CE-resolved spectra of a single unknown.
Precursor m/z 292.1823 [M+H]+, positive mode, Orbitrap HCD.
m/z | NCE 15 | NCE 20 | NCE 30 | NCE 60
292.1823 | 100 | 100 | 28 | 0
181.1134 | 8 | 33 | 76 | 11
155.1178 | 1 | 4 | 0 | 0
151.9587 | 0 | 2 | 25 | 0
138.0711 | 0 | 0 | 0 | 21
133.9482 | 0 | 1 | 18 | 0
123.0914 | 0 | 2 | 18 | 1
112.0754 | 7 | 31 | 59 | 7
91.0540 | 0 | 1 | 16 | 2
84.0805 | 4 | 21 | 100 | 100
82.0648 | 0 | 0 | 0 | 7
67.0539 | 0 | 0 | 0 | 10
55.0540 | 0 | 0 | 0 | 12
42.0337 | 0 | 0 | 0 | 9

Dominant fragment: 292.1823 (C16H23FN3O+) at low energy, 84.0805 (C5H10N+) at high energy.
{"fragments": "181.1134 C10H14FN2+; 138.0711 C8H9FN+; 123.0914 C7H11N2+; 112.0754 C6H10NO+; 84.0805 C5H10N+; 67.0539 C5H7+; 55.0540 C4H7+", "formula": "C16H22FN3O", "smiles": "CC1(C(=O)N2CCN(c3ccccc3F)CC2)CCNC1"}
